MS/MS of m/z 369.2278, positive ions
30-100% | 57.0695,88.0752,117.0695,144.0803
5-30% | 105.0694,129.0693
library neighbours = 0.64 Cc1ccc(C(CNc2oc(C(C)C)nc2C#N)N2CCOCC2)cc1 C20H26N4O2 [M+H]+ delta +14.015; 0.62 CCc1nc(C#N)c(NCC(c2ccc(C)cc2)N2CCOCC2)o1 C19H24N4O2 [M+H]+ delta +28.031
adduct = [M+H]+
neutral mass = 368.2212
formula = C21H28N4O2
smiles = C(#N)c1nc(C(C)(C)C)oc1NCC(c1ccc(C)cc1)N1CCOCC1
instrument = Orbitrap ID-X
collision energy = 60% (normalized)
